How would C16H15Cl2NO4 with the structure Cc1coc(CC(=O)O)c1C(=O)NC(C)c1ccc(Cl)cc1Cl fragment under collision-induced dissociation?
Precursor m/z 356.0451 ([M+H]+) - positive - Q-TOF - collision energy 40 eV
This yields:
• 101.039 = 4 C8H5+
• 102.047 = 10 C8H6+
• 121.029 = 7 C7H5O2+
• 137.016 = 37 C8H6Cl+
• 138.055 = 53 C7H8NO2+
• 139.039 = 14 C7H7O3+
• 172.992 = 100 C8H7Cl2+
• 231.022 = 3
• 232.029 = 3
